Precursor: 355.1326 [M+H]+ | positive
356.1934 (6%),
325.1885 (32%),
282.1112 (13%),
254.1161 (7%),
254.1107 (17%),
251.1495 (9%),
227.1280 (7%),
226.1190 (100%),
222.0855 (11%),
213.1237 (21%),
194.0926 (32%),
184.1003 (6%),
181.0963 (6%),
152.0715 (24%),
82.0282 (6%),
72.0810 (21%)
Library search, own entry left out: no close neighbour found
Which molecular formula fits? C16H22N2O5S
Assign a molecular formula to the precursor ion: C16H23N2O5S+
For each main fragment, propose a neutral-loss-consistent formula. 282.1112 C14H20NO3S+, 82.0282 C4H4NO+, 72.0810 C4H10N+
Name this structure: 1-(3-acetamido-4-methylbenzenesulfonyl)-2-ethylpyrrolidine-2-carboxylic acid
SMILES: CCC1(C(=O)O)CCCN1S(=O)(=O)c1ccc(C)c(NC(C)=O)c1
MS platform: Bruker timsTOF Pro 2
CE: 20 eV
Collision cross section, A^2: 183.3
